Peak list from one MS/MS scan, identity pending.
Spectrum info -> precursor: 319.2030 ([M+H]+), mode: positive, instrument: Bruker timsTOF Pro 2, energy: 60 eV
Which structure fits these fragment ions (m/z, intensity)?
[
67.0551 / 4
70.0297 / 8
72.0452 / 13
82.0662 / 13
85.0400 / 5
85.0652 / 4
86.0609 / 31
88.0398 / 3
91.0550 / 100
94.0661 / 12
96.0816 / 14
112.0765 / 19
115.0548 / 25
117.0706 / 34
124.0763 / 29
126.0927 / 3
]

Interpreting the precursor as [M+H]+ gives M = 319.2030 - 1.0073, i.e. 318.1957 Da.
Only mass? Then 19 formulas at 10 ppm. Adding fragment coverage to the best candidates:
C11H26N8OS +2.2 ppm, 81%
C18H26N2O3 +4.3 ppm, 100%
C13H24F2N6O -7.0 ppm, 81%
C12H27N6O2P +7.6 ppm, 81%
C18H26N2O3 is favoured by the fragmentation data (+4.3 ppm; RDBE 7).
Breaking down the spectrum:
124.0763 C7H10NO+, loss of C11H17NO2
117.0706 C9H9+, loss of C9H18N2O3
115.0548 C9H7+, loss of C9H20N2O3
112.0765 C6H10NO+, loss of C12H17NO2
96.0816 C6H10N+, loss of C12H17NO3
91.0550 C7H7+, loss of C11H20N2O3; benzyl/tropylium
86.0609 C4H8NO+, loss of C14H19NO2
Formula C18H26N2O3 - structure COCC(Cc1ccccc1)NC(=O)N1CCOCC1C1CC1.
